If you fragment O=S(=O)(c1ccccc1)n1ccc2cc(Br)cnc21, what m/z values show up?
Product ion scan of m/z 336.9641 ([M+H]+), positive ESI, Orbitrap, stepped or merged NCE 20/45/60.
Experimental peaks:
- small (below 5%): 117.0442 [C7H5N2+]
- medium (5-30%): 95.0487 105.0443 135.0548 210.9501
- large (above 30% of base peak): 195.9628 [C7H5BrN2+] 336.9643 [C13H10BrN2O2S+]
